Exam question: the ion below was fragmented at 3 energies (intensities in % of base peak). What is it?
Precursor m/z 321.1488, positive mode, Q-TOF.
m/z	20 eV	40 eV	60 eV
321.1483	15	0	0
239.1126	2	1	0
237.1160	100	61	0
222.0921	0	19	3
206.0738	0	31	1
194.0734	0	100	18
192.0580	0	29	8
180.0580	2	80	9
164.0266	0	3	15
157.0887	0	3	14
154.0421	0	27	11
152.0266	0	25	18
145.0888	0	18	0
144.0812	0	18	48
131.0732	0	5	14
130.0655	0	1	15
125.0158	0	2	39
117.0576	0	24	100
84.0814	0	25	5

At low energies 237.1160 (C13H18ClN2+) dominates the spectrum; 117.0576 (C8H7N+) does so at high energies.
Q: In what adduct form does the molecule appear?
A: [M+H]+
Q: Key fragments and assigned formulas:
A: 237.1160 C13H18ClN2+; 206.0738 C12H13ClN+; 194.0734 C11H13ClN+; 192.0580 C11H11ClN+; 180.0580 C10H11ClN+; 164.0266 C9H7ClN+; 157.0887 C11H11N+; 154.0421 C8H9ClN+
Q: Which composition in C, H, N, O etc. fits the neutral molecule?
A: C16H21ClN4O
Q: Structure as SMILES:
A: Cc1nnc(CN2CCCN(c3cccc(Cl)c3C)CC2)o1
